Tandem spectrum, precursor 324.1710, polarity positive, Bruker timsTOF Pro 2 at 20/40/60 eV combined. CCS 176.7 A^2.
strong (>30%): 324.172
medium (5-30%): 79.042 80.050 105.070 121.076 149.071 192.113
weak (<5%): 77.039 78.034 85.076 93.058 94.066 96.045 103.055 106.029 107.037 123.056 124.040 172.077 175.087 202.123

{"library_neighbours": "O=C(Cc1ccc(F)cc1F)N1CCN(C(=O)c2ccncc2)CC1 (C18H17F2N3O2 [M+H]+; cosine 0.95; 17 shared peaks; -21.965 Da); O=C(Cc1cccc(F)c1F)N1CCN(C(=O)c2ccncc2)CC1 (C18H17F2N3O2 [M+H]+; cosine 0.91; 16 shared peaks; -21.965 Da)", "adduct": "[M+H]+", "formula": "C19H21N3O2", "smiles": "Cc1ccccc1CC(=O)N1CCN(C(=O)c2ccncc2)CC1", "name": "2-(2-methylphenyl)-1-[4-(pyridine-4-carbonyl)piperazin-1-yl]ethan-1-one"}
